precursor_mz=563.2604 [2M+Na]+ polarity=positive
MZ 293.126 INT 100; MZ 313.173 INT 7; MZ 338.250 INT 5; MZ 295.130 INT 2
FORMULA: C16H18N2O2
PRECURSOR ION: C32H36N4NaO4+
FRAGMENTS: 293.126 C16H18N2NaO2+
INSTRUMENT: Bruker timsTOF Pro 2
COLLISION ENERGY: 20 eV
CCS: 238.8
